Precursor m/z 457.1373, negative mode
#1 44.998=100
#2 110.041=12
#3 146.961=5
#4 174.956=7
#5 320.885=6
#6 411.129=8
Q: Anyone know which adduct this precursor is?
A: [M+HCOO]-
Q: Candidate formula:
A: C26H18F2N2O
Q: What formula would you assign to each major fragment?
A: 110.041 C6H5FN-
Q: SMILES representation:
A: O=C1c2ccccc2C(Cc2ccnc(F)c2)(Cc2ccnc(F)c2)c2ccccc21
Q: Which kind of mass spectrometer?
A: Orbitrap ID-X
Q: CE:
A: stepped or merged NCE 15/20/60
